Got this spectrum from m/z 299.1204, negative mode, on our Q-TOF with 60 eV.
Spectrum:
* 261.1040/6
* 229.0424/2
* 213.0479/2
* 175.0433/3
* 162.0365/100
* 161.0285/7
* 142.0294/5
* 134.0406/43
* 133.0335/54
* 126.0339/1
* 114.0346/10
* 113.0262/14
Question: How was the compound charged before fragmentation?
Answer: [M-H]-
Question: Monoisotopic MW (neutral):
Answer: 300.1274
Question: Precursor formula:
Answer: C17H16FN2O2-
Question: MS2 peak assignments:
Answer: 261.1040 C14H14FN2O2-, 162.0365 C9H5FNO-, 161.0285 C9H4FNO-, 142.0294 C9H4NO-, 134.0406 C8H5FN-, 133.0335 C8H4FN-, 114.0346 C8H4N-, 113.0262 C8H3N-
Question: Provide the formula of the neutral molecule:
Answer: C17H17FN2O2
Question: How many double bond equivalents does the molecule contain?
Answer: 10
Question: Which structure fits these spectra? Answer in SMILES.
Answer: O=C(c1cc2cc(F)ccc2nc1O)N1CC2CCCC2C1
